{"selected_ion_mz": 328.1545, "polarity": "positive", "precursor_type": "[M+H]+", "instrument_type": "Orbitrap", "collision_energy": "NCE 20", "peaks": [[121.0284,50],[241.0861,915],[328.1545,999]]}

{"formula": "C19H21NO4", "fragments": "241.0861 C15H13O3+; 121.0284 C7H5O2+", "name": "4-[4-(2-phenoxyethoxy)benzoyl]morpholine", "smiles": "O=C(c1ccc(OCCOc2ccccc2)cc1)N1CCOCC1"}
